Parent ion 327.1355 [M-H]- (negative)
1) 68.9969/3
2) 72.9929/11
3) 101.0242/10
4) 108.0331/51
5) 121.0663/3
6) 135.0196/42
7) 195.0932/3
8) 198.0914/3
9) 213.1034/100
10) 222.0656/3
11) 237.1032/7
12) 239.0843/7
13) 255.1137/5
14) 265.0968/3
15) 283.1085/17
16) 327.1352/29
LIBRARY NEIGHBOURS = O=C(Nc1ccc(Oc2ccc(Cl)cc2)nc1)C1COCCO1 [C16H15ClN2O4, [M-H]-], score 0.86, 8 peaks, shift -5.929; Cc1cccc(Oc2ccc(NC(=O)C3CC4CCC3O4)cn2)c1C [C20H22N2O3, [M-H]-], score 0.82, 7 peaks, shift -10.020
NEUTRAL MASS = 328.1423
FORMULA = C18H20N2O4
NAME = N-[6-(3-ethylphenoxy)pyridin-3-yl]-1,4-dioxane-2-carboxamide
SMILES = c1(NC(=O)C2COCCO2)ccc(Oc2cccc(CC)c2)nc1
INSTRUMENT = Bruker timsTOF Pro 2
COLLISION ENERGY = 40 eV
CCS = 190.2
